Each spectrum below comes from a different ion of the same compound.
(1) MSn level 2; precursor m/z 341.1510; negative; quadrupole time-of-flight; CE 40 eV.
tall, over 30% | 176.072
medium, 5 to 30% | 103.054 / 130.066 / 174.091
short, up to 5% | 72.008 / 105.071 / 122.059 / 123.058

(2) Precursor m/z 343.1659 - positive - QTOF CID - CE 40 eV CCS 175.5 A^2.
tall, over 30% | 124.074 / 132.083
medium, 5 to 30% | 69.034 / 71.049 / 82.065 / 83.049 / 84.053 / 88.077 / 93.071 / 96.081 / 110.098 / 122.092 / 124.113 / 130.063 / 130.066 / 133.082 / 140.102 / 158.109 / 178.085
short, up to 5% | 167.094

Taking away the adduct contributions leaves 342.1583 from 341.1510 as [M-H]-; 342.1586 from 343.1659 as [M+H]+.
{"formula": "C19H22N2O4", "fragments": "from the [M+H]+ precursor, 124.074 C7H10NO+; 96.081 C6H10N+; 82.065 C5H8N+; 71.049 C4H7O+; 69.034 C4H5O+", "smiles": "C1c2ccccc2CC(C(=O)O)N1C(=O)CC(C)c1c(C)noc1C"}
